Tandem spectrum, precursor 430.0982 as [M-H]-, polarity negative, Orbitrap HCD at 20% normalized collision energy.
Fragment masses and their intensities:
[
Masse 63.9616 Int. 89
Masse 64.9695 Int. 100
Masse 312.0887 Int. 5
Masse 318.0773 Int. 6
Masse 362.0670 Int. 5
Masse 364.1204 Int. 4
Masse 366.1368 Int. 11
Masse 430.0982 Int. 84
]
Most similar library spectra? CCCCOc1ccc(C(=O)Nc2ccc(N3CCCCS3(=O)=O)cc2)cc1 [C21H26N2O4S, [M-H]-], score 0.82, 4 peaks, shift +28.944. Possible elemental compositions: C21H19ClFN3O4 (+1.5 ppm), C13H23ClF5N3O3S (-3.3 ppm), C11H25ClF3N5O3S2 (+3.6 ppm), C21H22ClN3O3S (-3.6 ppm), C20H19F5NO2P (-4.4 ppm); 120 CHNOPSFCl formulas within 5 ppm. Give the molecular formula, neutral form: C21H22ClN3O3S. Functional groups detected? amide, aniline nitrogen, sulfonamide, benzene ring, indole, aryl chloride. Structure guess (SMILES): O=C(NCCc1c[nH]c2ccccc12)c1ccc(Cl)c(N2CCCCS2(=O)=O)c1.
